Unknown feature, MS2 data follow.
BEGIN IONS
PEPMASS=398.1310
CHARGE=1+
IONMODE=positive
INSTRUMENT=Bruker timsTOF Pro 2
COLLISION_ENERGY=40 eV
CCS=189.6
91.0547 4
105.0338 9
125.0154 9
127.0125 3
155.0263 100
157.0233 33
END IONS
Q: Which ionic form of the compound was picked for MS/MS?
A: [M+H]+
Q: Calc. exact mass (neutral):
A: 397.1227
Q: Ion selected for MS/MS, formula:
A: C18H25ClN3O3S+
Q: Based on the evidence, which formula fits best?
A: C18H24ClN3O3S
Q: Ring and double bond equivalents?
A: 8
Q: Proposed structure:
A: CCN(C1CC1)S(=O)(=O)c1c(C)nn(Cc2cccc(OC)c2Cl)c1C
